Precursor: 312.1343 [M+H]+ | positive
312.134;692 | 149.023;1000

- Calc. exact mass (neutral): 311.1270
- State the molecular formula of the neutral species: C17H17N3O3
- Elemental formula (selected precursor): C17H18N3O3+
- Propose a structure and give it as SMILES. O=C(c1ccc2c(c1)OCO2)N1CCC(Nc2cccnc2)C1
- Which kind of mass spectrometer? Orbitrap ID-X
- CE: NCE 20%
